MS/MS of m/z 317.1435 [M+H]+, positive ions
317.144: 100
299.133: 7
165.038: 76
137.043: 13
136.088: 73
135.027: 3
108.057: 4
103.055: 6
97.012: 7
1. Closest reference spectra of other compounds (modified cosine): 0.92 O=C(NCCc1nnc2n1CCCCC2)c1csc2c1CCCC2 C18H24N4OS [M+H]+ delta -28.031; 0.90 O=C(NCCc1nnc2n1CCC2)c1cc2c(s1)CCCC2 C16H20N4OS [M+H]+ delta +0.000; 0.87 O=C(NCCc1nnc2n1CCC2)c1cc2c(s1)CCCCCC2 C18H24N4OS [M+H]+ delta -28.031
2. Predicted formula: C16H20N4OS
3. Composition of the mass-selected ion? C16H21N4OS+
4. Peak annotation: 299.133 C16H19N4S+; 165.038 C9H9OS+; 137.043 C8H9S+; 136.088 C7H10N3+; 135.027 C8H7S+; 108.057 C5H6N3+; 97.012 C5H5S+
5. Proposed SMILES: O=C(NCCc1nnc2n1CCC2)c1csc2c1CCCC2
6. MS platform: Bruker timsTOF Pro 2
7. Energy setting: stepped 20/40/60 eV
8. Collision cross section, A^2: 181.3
